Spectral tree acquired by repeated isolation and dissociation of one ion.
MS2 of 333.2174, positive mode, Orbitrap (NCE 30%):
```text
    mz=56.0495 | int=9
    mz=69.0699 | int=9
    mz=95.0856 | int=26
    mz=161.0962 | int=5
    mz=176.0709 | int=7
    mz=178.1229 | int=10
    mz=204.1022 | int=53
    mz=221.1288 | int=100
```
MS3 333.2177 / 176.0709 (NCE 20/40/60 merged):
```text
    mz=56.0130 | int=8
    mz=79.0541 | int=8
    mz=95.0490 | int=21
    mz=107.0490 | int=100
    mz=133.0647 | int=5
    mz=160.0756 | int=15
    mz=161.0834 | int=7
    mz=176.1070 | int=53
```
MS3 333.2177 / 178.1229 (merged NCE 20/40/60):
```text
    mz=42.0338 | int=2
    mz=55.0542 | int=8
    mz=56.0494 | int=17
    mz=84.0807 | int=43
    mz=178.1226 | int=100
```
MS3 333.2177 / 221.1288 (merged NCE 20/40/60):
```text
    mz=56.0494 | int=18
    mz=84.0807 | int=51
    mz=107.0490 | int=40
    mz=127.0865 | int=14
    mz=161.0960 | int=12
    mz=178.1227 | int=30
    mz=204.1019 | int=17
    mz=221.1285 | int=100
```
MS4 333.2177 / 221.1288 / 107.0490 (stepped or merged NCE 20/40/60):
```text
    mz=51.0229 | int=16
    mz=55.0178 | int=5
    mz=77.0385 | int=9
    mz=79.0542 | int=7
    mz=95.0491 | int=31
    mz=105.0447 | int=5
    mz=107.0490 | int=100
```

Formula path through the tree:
C19H29N2O3+, minus C9H19NO gives C10H10NO2+
C19H29N2O3+, minus C8H13NO2 gives C11H16NO+
C19H29N2O3+, minus C7H12O gives C12H17N2O2+, minus C5H10N2O gives C7H7O+
adduct: [M+H]+
formula: C19H28N2O3
smiles: CC1(C)CC(NC(=O)N2CCC(c3ccc(O)cc3)CC2)CCO1
